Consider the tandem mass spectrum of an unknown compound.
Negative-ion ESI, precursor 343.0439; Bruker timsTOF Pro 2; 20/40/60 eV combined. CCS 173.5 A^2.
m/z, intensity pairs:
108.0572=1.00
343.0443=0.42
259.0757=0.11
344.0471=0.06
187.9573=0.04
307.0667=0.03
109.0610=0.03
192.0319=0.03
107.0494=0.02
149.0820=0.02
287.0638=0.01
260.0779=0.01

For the [M-H]- case the neutral comes to 343.0439 + 1.0073 = 344.0512 Da.
Taking C13H14ClFN4O2S from the 127 candidates at 10 ppm (+0.5 ppm error, RDBE 8).
Peak-by-peak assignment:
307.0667 C13H12FN4O2S-, loss of hydrogen chloride (ClH)
187.9573 C6H3ClNO2S-, loss of C7H10FN3
108.0572 C5H6N3-, loss of C8H7ClFNO2S
Portions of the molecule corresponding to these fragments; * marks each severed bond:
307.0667 *c1cccc(F)c1S(=O)(=O)NCCn1cnnc1C1CC1
187.9573 *NS(=O)(=O)c1c(*)cccc1Cl
108.0572 *n1cnnc1C1CC1
We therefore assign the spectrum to O=S(=O)(NCCn1cnnc1C1CC1)c1c(F)cccc1Cl, a compound of formula C13H14ClFN4O2S.
